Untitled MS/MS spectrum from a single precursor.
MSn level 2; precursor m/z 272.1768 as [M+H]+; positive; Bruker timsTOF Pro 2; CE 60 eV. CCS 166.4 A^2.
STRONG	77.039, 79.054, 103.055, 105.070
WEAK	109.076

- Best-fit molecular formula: C16H21N3O
- Write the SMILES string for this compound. n1(Cc2ccc(C)cc2)nc(C)c(CCC(N)=O)c1C
